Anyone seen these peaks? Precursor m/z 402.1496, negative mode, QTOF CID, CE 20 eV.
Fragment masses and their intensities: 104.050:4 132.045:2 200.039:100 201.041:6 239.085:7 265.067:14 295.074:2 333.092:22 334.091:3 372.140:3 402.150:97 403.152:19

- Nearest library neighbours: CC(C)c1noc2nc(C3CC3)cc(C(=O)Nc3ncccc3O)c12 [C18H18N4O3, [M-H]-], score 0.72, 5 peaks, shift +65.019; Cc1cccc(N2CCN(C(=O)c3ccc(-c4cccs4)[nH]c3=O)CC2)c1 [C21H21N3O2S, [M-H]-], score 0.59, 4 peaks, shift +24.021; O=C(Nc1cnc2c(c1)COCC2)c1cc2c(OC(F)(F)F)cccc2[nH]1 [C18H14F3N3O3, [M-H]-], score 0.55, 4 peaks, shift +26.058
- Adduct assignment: [M-H]-
- Exact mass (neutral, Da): 403.1566
- Provide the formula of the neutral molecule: C20H25N3O4S
- Precursor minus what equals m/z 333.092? C4H7N
- Title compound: N-benzyl-5-(dimethylsulfamoyl)-2-(morpholin-4-yl)benzamide
- Structure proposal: CN(C)S(=O)(=O)c1ccc(N2CCOCC2)c(C(=O)NCc2ccccc2)c1
